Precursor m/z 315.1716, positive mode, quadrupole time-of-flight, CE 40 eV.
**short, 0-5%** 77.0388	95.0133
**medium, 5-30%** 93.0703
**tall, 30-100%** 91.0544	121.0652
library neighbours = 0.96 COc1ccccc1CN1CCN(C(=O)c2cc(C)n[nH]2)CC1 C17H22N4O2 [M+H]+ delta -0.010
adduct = [M+H]+
formula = C18H22N2O3
fragments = 121.0652 C8H9O+; 93.0703 C7H9+; 91.0544 C7H7+
smiles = COc1ccccc1CNC1CCN(C(=O)c2ccco2)CC1
